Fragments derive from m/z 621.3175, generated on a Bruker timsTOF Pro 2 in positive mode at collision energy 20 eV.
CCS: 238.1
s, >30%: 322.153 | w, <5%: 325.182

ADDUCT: [2M+Na]+
FORMULA: C17H21N3O2
FRAGMENTS: 322.153 C17H21N3NaO2+
